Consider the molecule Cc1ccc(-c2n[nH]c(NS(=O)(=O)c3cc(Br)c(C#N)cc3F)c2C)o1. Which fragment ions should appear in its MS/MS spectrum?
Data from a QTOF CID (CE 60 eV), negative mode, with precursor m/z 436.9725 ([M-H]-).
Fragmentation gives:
tall, over 30%: 197.937 [C7H2BrFN-] / 78.920 [Br-]
medium, 5 to 30%: 243.952
short, up to 5%: 245.965 / 192.045 / 167.047 / 166.041 / 165.033 / 140.025 [C8H2N3-] / 134.077 / 134.074
Collision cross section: 189.8
